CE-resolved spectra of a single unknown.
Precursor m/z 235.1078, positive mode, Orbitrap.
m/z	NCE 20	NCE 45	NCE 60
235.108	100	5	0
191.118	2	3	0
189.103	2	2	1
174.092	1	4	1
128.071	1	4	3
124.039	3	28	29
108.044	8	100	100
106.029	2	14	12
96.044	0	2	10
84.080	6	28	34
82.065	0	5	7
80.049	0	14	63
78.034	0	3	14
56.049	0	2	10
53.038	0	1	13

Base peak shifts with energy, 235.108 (C12H15N2O3+) first, then 108.044 (C6H6NO+) at the top of the ramp.
Fragmented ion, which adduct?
[M+H]+
Neutral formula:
C12H14N2O3
What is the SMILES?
O=C(O)C1CCCCN1C(=O)c1cccnc1
